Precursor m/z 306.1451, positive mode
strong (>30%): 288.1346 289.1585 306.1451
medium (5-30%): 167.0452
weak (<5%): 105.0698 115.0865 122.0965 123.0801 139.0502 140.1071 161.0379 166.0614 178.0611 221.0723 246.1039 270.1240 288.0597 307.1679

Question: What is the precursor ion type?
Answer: [M+H]+
Question: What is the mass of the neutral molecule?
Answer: 305.1376
Question: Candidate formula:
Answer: C15H19N3O4
Question: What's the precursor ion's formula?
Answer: C15H20N3O4+
Question: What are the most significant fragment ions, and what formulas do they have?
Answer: 288.1346 C15H18N3O3+, 270.1240 C15H16N3O2+
Question: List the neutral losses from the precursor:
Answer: H2O (water) to 288.1346; H4O2 (two waters) to 270.1240
Question: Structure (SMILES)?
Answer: NC(=O)c1ccc(C(=O)N2CCC(CCC(=O)O)CC2)nc1
Question: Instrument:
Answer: Orbitrap ID-X
Question: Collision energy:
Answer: NCE 20%
